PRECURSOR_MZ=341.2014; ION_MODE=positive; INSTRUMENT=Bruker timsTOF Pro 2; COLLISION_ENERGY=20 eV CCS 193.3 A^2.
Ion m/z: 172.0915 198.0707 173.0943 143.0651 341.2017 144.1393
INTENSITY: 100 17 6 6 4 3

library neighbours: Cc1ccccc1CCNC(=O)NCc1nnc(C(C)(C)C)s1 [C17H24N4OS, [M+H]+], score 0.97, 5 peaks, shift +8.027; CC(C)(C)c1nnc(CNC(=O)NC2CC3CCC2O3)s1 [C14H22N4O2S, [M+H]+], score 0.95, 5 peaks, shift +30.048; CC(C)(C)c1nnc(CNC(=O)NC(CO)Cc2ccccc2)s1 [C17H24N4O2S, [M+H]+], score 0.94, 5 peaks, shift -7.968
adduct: [M+H]+
formula: C16H28N4O2S
fragments: 198.0707 C8H12N3OS+, 172.0915 C7H14N3S+, 143.0651 C6H11N2S+
groups: urea
smiles: CC1CC(CNC(=O)NCc2nnc(C(C)(C)C)s2)CC(C)O1
